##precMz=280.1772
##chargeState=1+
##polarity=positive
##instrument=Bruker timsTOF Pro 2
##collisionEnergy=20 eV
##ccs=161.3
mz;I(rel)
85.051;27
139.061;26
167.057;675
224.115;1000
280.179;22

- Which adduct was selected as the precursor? [M+H]+
- Molecular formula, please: C13H21N5O2
- Resolved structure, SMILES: CCN1CC(C(=O)Nc2ncnn2C(C)(C)C)CC1=O
